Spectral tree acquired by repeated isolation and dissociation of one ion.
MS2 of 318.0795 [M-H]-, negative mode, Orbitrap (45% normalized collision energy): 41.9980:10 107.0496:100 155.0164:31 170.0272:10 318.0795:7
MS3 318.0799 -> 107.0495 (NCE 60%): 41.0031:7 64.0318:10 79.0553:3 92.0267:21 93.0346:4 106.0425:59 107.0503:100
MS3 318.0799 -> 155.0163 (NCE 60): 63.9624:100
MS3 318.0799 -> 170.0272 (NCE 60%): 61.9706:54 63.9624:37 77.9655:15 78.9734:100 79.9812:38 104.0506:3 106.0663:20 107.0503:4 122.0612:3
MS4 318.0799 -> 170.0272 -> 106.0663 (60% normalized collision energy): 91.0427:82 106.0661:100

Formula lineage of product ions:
C16H16NO4S- -(C9H9NO3S)-> C7H7O-
C16H16NO4S- -(C9H9NO2)-> C7H7O2S-
C16H16NO4S- -(C9H8O2)-> C7H8NO2S- -(O2S)-> C7H8N-
1. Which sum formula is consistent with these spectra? C16H17NO4S
2. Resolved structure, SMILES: Cc1ccc(S(=O)(=O)NC(=O)COc2ccccc2C)cc1
